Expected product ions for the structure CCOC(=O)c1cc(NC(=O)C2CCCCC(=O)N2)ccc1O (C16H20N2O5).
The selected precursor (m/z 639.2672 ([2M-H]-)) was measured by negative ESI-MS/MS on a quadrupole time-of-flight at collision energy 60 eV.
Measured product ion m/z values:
319.129; 0.081
273.088; 1.000
247.108; 0.027
245.094; 0.395
138.058; 0.075
